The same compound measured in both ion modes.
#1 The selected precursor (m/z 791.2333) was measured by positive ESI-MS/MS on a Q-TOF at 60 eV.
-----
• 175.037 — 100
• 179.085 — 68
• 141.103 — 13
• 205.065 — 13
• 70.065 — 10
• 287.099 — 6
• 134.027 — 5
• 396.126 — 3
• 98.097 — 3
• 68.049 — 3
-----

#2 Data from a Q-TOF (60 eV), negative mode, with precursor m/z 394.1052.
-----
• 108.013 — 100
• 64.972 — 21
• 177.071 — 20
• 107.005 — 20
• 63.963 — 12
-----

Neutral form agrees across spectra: 395.1130 from 791.2333 as [2M+H]+, 395.1125 from 394.1052 as [M-H]-.
Formula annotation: C15H20F3N3O4S. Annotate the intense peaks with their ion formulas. from the [M-H]- precursor, 108.013 C2H6NO2S-; 64.972 HO2S-; 63.963 O2S-. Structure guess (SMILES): CCNS(=O)(=O)C1CCN(C(=O)NCc2ccc(OC(F)(F)F)cc2)C1.
